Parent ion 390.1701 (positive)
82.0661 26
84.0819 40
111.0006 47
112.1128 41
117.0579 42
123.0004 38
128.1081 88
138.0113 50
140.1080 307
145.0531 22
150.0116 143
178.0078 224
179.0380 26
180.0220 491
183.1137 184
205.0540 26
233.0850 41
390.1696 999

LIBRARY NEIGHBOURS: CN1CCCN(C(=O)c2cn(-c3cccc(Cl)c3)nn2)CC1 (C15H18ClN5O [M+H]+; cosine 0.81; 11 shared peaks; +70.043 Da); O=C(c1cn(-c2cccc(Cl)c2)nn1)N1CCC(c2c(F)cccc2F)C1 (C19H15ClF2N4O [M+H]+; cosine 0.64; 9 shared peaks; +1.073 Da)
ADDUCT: [M+H]+
FORMULA: C19H24ClN5O2
PRECURSOR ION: C19H25ClN5O2+
SMILES: CC1CN(C2CCN(C(=O)c3cn(-c4cccc(Cl)c4)nn3)CC2)CCO1
INSTRUMENT: Bruker timsTOF Pro 2
COLLISION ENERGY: stepped 20/40/60 eV
CCS: 193.9
